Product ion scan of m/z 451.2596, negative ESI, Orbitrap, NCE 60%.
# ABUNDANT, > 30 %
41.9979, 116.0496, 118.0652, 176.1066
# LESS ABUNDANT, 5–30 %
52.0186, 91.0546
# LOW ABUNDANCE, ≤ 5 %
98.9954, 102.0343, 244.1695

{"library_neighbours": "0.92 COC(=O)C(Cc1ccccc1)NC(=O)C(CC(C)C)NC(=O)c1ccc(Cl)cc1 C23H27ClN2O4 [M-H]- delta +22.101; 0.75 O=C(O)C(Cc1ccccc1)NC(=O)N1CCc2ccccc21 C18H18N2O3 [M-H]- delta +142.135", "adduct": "[M-H]-", "formula": "C27H36N2O4", "fragments": "176.1066 C11H14NO-; 118.0652 C8H8N-; 116.0496 C8H6N-; 52.0186 C3H2N-; 41.9979 CNO-", "diagnostic_ions": "41.9979 = cyanate", "smiles": "COC(=O)C(Cc1ccccc1)NC(=O)C(CC(C)C)NC(=O)c1ccc(C(C)(C)C)cc1"}
